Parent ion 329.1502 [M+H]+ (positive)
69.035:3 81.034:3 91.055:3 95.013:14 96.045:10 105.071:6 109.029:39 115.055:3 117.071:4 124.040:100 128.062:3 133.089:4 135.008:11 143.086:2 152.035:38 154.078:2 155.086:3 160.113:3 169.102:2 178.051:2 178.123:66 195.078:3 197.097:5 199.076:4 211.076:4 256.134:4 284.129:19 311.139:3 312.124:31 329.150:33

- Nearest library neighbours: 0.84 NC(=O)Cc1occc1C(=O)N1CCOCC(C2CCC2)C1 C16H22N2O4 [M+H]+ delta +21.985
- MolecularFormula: C18H20N2O4
- Interpreted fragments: 312.124 C18H18NO4+; 178.123 C11H16NO+; 152.035 C7H6NO3+; 124.040 C6H6NO2+; 109.029 C6H5O2+
- Molecular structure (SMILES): Cc1ccccc1C1CN(C(=O)c2ccoc2CC(N)=O)CCO1
- MS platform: Bruker timsTOF Pro 2
- Which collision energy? stepped 20/40/60 eV
- Collision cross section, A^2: 178.0
